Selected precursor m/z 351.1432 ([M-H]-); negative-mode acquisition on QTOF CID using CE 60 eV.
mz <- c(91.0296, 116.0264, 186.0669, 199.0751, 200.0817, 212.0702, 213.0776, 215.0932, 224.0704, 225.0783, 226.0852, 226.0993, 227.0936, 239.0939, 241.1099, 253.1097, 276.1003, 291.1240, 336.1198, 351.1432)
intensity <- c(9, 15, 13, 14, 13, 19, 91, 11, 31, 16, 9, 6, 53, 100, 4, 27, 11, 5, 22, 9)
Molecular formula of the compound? C17H19F3N4O
SMILES: CCc1cc(=O)[nH]c(-c2ccc(N3CCCC(C(F)(F)F)C3)nc2)n1
